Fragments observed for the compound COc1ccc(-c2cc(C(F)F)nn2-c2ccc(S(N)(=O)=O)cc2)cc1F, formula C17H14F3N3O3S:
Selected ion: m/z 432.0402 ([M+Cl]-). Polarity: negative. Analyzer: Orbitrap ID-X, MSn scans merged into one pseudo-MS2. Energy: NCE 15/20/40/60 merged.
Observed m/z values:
- 44.008:26
- 136.020:161
- 226.035:59
- 266.073:79
- 276.057:39
- 277.065:94
- 297.071:54
- 302.066:228
- 316.070:39
- 317.077:69
- 332.101:37
- 396.062:1000
